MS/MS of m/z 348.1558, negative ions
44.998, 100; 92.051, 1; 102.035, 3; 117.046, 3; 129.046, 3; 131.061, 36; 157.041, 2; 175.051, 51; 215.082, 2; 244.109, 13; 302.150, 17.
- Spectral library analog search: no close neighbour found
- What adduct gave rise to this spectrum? [M+HCOO]-
- Candidate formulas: C13H25ClF3NO (-0.3 ppm), C10H22N7O2P (+1.1 ppm), C16H21N3O3 (-2.3 ppm); 11 CHNOPSFCl formulas within 5 ppm
- Suggest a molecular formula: C16H21N3O3
- MS2 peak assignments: 302.150 C16H20N3O3-, 244.109 C13H14N3O2-, 131.061 C8H7N2-, 117.046 C7H5N2-
- Structural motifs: amide; alcohol; benzene ring; morpholine; imidazole
- Report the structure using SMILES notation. CCC(O)c1nc2ccccc2n1CC(=O)N1CCOCC1
- Instrument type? Orbitrap ID-X, MSn scans merged into one pseudo-MS2
- CE: stepped or merged NCE 15/20/40/60
